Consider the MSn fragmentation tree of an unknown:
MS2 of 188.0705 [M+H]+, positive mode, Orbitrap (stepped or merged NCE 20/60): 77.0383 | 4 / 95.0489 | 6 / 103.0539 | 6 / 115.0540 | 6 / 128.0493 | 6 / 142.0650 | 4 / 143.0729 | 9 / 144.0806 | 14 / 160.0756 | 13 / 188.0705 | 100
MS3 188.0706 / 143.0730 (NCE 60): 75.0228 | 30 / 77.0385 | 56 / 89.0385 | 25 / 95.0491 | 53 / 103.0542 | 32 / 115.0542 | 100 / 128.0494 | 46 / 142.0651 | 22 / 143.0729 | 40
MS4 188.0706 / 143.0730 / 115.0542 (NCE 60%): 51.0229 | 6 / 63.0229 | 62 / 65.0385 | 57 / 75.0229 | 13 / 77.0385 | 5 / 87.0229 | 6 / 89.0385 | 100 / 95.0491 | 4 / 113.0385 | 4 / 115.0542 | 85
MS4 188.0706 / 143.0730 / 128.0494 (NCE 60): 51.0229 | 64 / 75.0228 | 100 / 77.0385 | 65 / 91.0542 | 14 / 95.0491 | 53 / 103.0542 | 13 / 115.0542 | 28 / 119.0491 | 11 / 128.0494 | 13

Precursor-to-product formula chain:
C11H10NO2+, minus CHO2 gives C10H9N+, minus CH2N gives C9H7+
C11H10NO2+, minus CHO2 gives C10H9N+, minus CH3 gives C9H6N+
Proposed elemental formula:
C11H9NO2
Structure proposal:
Cc1cc(C(=O)O)c2ccccc2n1
